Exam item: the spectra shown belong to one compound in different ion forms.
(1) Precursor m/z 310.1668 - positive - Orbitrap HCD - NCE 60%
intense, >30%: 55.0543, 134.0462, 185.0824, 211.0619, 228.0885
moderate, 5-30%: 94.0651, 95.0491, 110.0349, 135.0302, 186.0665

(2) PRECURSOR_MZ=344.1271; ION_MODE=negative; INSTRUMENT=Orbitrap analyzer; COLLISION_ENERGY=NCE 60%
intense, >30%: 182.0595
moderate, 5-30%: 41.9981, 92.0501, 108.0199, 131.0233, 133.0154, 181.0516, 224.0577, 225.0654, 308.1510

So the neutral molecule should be 309.1595 from 310.1668 as [M+H]+, 309.1577 from 344.1271 as [M+Cl]-.
1. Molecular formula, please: C17H19N5O
2. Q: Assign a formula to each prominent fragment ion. from the [M+Cl]- precursor, 308.1510 C17H18N5O-; 225.0654 C11H7N5O-; 182.0595 C10H6N4-; 133.0154 C5HN4O-; 131.0233 C5HN5-
3. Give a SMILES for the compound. c1ccc(Oc2nc(NC3CCCCC3)c3[nH]cnc3n2)cc1
